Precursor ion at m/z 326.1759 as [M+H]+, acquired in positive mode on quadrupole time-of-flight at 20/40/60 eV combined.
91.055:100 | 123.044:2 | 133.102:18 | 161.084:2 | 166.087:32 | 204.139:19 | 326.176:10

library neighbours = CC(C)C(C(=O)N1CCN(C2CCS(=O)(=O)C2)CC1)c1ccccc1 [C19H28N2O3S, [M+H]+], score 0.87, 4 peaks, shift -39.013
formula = C20H23NO3
fragments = 204.139 C13H18NO+, 166.087 C9H12NO2+, 91.055 C7H7+
smiles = CCCC(C(=O)N1CCOc2ccc(O)cc2C1)c1ccccc1
